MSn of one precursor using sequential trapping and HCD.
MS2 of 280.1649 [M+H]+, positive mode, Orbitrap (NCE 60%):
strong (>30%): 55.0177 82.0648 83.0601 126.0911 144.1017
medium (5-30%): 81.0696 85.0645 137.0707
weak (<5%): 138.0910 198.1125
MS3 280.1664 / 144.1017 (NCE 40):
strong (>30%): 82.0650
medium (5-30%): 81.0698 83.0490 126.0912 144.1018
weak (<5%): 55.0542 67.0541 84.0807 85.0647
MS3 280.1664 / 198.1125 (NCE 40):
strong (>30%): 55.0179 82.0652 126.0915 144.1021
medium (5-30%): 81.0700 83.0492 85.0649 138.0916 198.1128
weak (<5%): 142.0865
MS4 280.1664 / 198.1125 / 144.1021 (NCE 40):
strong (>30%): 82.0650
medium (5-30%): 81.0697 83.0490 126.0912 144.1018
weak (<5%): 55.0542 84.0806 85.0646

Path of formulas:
C14H22N3O3+, minus C7H8N2O gives C7H14NO2+
C14H22N3O3+, minus C4H6N2 gives C10H16NO3+, minus C3H2O gives C7H14NO2+
What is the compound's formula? C14H21N3O3. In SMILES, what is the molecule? Cc1cnn(CCC(=O)N2CCC(CC(=O)O)CC2)c1.
